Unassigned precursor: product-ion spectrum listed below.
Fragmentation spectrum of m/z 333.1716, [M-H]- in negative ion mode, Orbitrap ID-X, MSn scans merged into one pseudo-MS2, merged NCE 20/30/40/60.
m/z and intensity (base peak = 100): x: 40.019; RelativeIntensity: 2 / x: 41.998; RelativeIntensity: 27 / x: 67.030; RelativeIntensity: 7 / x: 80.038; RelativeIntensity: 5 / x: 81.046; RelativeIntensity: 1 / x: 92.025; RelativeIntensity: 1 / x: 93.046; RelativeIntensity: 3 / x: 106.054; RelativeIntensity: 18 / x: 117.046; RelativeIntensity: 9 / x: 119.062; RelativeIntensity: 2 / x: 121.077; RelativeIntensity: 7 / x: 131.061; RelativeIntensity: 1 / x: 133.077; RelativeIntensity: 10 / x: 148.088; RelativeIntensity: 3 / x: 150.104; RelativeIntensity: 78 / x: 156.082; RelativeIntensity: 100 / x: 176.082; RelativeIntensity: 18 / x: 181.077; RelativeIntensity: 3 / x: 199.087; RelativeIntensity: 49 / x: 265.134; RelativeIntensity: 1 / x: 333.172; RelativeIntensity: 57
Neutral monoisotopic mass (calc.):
334.1794
Precursor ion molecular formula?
C20H21N4O-
m/z 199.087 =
C12H11N2O-
Which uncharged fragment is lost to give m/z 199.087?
C8H10N2
Which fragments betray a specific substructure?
41.998 = cyanate
Deduce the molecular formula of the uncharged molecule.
C20H22N4O
Structure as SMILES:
O=C(c1ccc(Cc2ccccc2)[nH]1)N1CCCCC1c1ncc[nH]1
